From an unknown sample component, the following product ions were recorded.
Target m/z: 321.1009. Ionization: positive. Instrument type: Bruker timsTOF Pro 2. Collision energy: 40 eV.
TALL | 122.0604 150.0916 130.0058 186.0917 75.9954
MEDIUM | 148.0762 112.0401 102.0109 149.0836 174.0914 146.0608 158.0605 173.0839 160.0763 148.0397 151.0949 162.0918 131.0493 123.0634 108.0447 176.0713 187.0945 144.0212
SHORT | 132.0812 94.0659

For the [M+H]+ case the neutral comes to 321.1009 - 1.0073 = 320.0936 Da.
With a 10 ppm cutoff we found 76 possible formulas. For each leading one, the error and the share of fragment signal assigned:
C11H14F2N4O5 +1.2 ppm, 97%
C14H16N4O3S -2.1 ppm, 98%
C16H17ClN2O3 +2.7 ppm, 96%
C14H13FN4O4 +4.8 ppm, 98%
Coverage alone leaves C16H17ClN2O3 and C14H16N4O3S tied. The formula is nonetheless C16H17ClN2O3 (+2.7 ppm, RDBE 9).
Working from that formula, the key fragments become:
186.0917 C12H12NO+, loss of C4H6ClNO2
174.0914 C11H12NO+, loss of C5H6ClNO2
150.0916 C9H12NO+, loss of C7H6ClNO2
148.0762 C9H10NO+, loss of C7H8ClNO2
146.0608 C9H8NO+, loss of C7H10ClNO2
130.0058 C5H5ClNO+, loss of C11H13NO2
122.0604 C7H8NO+, loss of C9H10ClNO2
102.0109 C4H5ClN+, loss of C12H13NO3
75.9954 C2H3ClN+, loss of C14H15NO3
Identification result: 3-(5-chloro-3-methyl-1,2-oxazol-4-yl)-1-(8-hydroxy-1,2,3,4-tetrahydroquinolin-1-yl)propan-1-one (C16H17ClN2O3) with SMILES Cc1noc(Cl)c1CCC(=O)N1CCCc2cccc(O)c21.
